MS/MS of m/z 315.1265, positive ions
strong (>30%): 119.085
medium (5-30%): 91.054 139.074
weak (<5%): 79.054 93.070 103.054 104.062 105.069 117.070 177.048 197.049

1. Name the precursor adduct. [M+H]+
2. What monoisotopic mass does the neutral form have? 314.1201
3. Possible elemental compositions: C17H19N2O2P (+2.6 ppm), C16H18N4OS (-2.9 ppm), C9H23N4O4PS (+4.7 ppm); 23 CHNOPSFCl formulas within 5 ppm
4. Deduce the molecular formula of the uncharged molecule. C16H18N4OS
5. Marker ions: 91.054 = benzyl/tropylium
6. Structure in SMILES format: Cc1ccc(C)c(CSc2n[nH]c3nc(=O)c(C)c(C)n23)c1
7. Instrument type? Orbitrap ID-X
8. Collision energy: NCE 60%
